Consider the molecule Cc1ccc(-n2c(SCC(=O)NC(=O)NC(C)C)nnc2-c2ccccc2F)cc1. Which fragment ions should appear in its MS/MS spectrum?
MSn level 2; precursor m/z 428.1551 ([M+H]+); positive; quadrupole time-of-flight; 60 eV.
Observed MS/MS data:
95.0295	7	C6H4F+
101.0385	19
102.0342	25
121.0451	16
122.0405	98
123.0245	100
130.0401	5
131.0609	7
136.0213	4
149.0514	16
150.0378	8
163.0331	12
212.0877	13
226.0903	6
284.0657	38	C15H11FN3S+
286.0710	6
CCS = 206.0
